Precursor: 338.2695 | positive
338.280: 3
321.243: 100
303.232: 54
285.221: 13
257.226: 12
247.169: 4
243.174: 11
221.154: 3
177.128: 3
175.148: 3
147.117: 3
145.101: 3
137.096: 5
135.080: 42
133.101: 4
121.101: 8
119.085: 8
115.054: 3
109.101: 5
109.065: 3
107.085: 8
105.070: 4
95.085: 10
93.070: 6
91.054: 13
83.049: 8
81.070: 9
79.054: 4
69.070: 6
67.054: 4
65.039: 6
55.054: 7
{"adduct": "[M+NH4]+", "candidate_formulas": "C13H32N6OS (-0.5 ppm), C20H32O3 (+1.7 ppm), C17H33FO4 (-1.9 ppm), C18H34F2S (+2.3 ppm); 6 CHNOPSFCl formulas within 5 ppm", "formula": "C20H32O3", "neutral_losses": "H3N (ammonia from the adduct) to 321.243", "class": "Prenol lipids / Diterpenoids", "smiles": "CC1=CC(=O)CC2C1(C)CCC(C)C2(C)CCC(C)CC(=O)O", "name": "DITERPENE DERIV 329", "main_family": "Asteraceae", "instrument": "Orbitrap ID-X, MSn scans merged into one pseudo-MS2", "collision_energy": "NCE 20/30/40/60 merged"}
